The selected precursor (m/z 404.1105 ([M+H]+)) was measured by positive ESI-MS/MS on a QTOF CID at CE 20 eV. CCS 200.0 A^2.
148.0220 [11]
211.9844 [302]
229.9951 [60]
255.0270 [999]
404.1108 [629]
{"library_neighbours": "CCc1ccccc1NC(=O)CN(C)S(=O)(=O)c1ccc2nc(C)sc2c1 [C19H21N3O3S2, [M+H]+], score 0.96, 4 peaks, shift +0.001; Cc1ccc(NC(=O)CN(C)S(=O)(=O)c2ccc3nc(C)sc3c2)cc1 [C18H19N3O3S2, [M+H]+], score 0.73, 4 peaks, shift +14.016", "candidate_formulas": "C19H21N3O3S2 (+2.0 ppm), C11H18Cl2F3N9 (+4.4 ppm), C11H24Cl2N7O3P (-5.7 ppm), C12H22FN3O9S (-7.1 ppm), C10H22Cl2F3N5O4 (+7.8 ppm); 172 CHNOPSFCl formulas within 10 ppm", "formula": "C19H21N3O3S2", "fragments": "211.9844 C8H6NO2S2+", "rdbe": "11", "smiles": "s1c(C)nc2ccc(S(=O)(=O)N(C)CC(=O)Nc3cc(C)ccc3C)cc12"}
